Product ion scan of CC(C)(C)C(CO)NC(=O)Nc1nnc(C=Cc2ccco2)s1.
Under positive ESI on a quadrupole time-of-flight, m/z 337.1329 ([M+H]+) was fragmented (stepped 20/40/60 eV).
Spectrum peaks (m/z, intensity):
x 97.0110 rel 5; x 118.1230 rel 25 annotation C6H16NO+; x 119.0370 rel 11; x 120.0445 rel 7; x 124.0220 rel 8; x 152.0176 rel 8; x 165.0361 rel 13; x 166.0438 rel 20 annotation C7H8N3S+; x 192.0230 rel 12 annotation C8H6N3OS+; x 194.0387 rel 97 annotation C8H8N3OS+
x 220.0181 rel 100 annotation C9H6N3O2S+; x 337.1335 rel 26 annotation C15H21N4O3S+
